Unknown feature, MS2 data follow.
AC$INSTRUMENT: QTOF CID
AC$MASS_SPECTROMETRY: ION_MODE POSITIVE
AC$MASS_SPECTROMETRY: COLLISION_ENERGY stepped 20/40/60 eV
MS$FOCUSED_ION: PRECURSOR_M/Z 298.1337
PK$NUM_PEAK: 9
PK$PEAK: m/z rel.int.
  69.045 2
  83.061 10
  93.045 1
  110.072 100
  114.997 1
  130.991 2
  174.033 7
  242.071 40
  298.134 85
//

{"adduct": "[M+H]+", "formula": "C12H19N5O2S", "groups": "aniline nitrogen, sulfonamide, pyrazole", "smiles": "n1c(C)cc(NS(=O)(=O)c2cnn(C(C)(C)C)c2)n1C", "name": "1-tert-butyl-N-(1,3-dimethyl-1H-pyrazol-5-yl)-1H-pyrazole-4-sulfonamide"}
